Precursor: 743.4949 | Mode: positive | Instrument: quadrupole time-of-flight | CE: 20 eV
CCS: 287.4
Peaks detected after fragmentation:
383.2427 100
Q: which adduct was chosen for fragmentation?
[2M+Na]+
State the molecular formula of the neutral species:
C20H32N4O2
Assign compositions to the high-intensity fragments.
383.2427 C20H32N4NaO2+
double_bond_equivalents:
7
